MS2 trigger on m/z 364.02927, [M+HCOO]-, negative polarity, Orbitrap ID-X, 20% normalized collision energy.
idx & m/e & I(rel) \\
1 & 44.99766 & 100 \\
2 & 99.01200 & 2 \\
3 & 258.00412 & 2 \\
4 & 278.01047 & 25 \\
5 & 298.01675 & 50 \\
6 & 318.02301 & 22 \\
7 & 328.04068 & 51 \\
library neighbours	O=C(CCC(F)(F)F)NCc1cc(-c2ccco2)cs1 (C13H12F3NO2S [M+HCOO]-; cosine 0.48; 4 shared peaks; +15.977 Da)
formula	C13H12F3NOS2
smiles	O=C(CCC(F)(F)F)NCc1cc(-c2ccsc2)cs1
